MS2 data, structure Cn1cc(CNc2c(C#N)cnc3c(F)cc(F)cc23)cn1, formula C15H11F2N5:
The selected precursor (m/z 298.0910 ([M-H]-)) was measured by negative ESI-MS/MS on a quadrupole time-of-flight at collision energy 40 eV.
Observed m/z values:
  204.0388 100 C10H4F2N3-
  183.0242 68
  169.0214 42 C10H2FN2-
  189.0277 34 C10H3F2N2-
  90.0109 20
  182.0162 18 C10HFN3-
  202.0224 15 C10H2F2N3-
  203.0298 12
  163.0179 7 C10HN3-
